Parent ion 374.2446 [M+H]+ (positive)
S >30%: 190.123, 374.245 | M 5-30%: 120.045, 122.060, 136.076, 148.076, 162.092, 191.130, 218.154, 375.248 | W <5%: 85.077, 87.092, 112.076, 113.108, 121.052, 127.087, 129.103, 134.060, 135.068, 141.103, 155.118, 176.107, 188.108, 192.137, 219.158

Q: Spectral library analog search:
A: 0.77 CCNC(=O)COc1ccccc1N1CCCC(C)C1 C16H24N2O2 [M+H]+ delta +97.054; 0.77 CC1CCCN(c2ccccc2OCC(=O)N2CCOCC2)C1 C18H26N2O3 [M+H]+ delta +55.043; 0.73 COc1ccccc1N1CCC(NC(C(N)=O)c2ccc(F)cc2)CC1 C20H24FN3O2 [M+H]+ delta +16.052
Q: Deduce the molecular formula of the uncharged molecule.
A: C21H31N3O3
Q: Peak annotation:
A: 218.154 C14H20NO+, 190.123 C12H16NO+, 136.076 C8H10NO+
Q: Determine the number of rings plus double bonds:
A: 8
Q: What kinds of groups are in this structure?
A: amide, aniline nitrogen, benzene ring, piperidine, piperazine
Q: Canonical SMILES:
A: CC(=O)N1CCN(C(=O)C(C)Oc2ccccc2N2CCCC(C)C2)CC1
Q: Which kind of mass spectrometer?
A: Bruker timsTOF Pro 2
Q: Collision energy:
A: 20/40/60 eV combined
Q: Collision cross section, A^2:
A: 191.1
